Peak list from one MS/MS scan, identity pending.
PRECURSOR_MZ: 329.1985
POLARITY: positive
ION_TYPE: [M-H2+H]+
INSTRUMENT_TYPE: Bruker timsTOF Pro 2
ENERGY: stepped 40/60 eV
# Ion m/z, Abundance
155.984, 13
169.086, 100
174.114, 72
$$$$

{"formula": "C18H26N4O2", "smiles": "CC1(CNC(=O)N2CCCN(c3ccccc3)CC2)CCC(=O)N1", "name": "N-[(2-methyl-5-oxopyrrolidin-2-yl)methyl]-4-phenyl-1,4-diazepane-1-carboxamide"}
